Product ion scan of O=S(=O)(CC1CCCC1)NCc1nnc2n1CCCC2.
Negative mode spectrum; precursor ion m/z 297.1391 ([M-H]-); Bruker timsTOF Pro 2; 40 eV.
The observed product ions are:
intense: 122.0725, 297.1392, 147.0487, 63.9624, 215.0609
moderate: 197.0505, 179.0403, 95.0616
